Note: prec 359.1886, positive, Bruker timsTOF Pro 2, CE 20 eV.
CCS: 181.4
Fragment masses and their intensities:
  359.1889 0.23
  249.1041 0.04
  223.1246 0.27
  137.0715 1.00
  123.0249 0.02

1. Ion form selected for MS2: [M+H]+
2. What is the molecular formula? C19H23FN4O2
3. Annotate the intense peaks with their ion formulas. 249.1041 C13H14FN2O2+; 223.1246 C12H16FN2O+; 137.0715 C7H9N2O+
4. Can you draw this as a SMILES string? CCCc1[nH]ncc1C(=O)N1CCCN(C(=O)c2ccc(F)cc2)CC1
